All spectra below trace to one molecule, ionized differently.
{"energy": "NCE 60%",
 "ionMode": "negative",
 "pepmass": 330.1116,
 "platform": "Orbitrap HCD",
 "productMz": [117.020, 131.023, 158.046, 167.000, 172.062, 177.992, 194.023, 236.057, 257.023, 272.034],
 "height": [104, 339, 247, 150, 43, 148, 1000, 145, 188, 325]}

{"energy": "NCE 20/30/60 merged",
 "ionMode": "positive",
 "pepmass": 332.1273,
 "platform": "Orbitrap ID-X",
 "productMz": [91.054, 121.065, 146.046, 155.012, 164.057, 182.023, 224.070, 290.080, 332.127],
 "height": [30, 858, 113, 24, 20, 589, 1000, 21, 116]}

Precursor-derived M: 331.1189 from 330.1116 as [M-H]-, 331.1200 from 332.1273 as [M+H]+.
FORMULA	C16H18ClN5O
FRAGMENTS	from the [M+H]+ precursor, 224.070 C9H11ClN5+, 182.023 C6H5ClN5+, 146.046 C6H4N5+, 121.065 C8H9O+
SMILES	COc1ccc(CNc2nc(Cl)nc3c2ncn3C(C)C)cc1
